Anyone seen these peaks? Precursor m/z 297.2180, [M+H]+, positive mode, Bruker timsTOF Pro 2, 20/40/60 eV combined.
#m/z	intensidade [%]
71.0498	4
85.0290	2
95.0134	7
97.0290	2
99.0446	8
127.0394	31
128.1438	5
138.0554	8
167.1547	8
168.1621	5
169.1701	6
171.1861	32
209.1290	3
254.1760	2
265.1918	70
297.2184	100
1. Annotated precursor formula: C16H29N2O3+
2. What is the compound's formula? C16H28N2O3
3. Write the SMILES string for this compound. COC(=O)C1CC1C(=O)N1CCN(CCC(C)(C)C)CC1
